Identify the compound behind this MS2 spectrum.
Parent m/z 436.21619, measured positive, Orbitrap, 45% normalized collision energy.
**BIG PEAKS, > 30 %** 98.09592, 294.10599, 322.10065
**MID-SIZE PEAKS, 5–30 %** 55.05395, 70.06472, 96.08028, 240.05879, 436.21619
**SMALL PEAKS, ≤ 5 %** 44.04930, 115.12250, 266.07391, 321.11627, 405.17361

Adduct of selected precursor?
[M+H]+
Which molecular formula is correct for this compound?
C24H29N5OS
What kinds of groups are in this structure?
amide, tertiary amine, benzene ring, pyridine, piperidine, thiazole
What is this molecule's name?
N-(1-METHYLPIPERIDIN-4-YL)-1-{5-PHENYL-[1,3]THIAZOLO[5,4-B]PYRIDIN-2-YL}PIPERIDINE-4-CARBOXAMIDE
Predicted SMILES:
CN1CCC(NC(=O)C2CCN(c3nc4ccc(-c5ccccc5)nc4s3)CC2)CC1
